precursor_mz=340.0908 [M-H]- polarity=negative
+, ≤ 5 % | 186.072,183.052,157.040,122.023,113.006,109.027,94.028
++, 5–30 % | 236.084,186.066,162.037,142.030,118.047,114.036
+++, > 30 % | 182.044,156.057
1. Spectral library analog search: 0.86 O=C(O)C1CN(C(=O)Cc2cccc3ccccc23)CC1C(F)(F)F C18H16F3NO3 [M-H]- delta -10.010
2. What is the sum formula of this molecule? C15H14F3N3O3
3. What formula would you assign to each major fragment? 182.044 C6H7F3NO2-; 162.037 C6H6F2NO2-; 156.057 C9H6N3-; 142.030 C9H4NO-; 118.047 C5H6F2N-
4. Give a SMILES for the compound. FC(F)(F)C1CN(C(=O)Cc2cn3ccccc3n2)CC1C(=O)O
5. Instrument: Bruker timsTOF Pro 2
6. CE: 40 eV
7. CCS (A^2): 170.2
